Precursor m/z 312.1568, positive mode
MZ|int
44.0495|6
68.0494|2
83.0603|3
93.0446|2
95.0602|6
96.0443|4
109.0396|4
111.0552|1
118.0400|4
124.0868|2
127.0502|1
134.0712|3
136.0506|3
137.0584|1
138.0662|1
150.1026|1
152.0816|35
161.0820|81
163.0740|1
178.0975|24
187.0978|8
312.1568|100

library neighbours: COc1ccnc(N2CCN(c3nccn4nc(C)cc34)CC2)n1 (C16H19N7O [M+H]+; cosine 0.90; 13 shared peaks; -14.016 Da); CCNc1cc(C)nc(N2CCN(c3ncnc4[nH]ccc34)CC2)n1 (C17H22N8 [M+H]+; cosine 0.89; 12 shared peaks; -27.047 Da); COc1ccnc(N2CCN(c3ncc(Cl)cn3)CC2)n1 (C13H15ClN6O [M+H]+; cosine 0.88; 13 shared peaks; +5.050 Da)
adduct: [M+H]+
formula: C15H17N7O
groups: methoxy, piperazine, pyrimidine
smiles: COc1ccnc(N2CCN(c3ncnc4[nH]ccc34)CC2)n1
name: 4-methoxy-2-(4-{7H-pyrrolo[2,3-d]pyrimidin-4-yl}piperazin-1-yl)pyrimidine
instrument: Orbitrap ID-X
collision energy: merged NCE 20/45/60
